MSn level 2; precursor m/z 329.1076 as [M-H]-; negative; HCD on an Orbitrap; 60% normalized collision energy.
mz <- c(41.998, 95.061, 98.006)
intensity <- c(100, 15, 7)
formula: C16H18N4O2S
precursor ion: C16H17N4O2S-
smiles: Cc1cc(C)n(C(CNC(=O)Nc2cccs2)c2ccco2)n1
